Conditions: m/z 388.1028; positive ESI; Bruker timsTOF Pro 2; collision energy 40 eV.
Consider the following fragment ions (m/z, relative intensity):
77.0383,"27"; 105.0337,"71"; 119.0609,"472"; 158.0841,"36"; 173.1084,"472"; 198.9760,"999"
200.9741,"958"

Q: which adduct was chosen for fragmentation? [M+H]+
What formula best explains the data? C19H22BrN3O
Translate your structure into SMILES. COc1ccc(CNC(c2nc3ccccc3[nH]2)C(C)C)cc1Br
